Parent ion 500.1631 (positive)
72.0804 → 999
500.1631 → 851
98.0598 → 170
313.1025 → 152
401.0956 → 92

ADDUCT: [M+H]+
NEUTRAL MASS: 499.1553
FORMULA: C23H25F4N3O3S
FRAGMENTS: 98.0598 C5H8NO+, 72.0804 C4H10N+
CLASS: Carboxylic acids and derivatives / Amino acids, peptides, and analogues
GROUPS: amide, secondary amine, sulfonamide, benzene ring, pyrrolidine, trifluoromethyl, aryl fluoride
NAME: PFI-2
SMILES: O=C(C(Cc1cccc(C(F)(F)F)c1)NS(=O)(=O)c1cc(F)c2c(c1)CCNC2)N1CCCC1
INSTRUMENT: Orbitrap ID-X
COLLISION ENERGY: 20% (normalized)
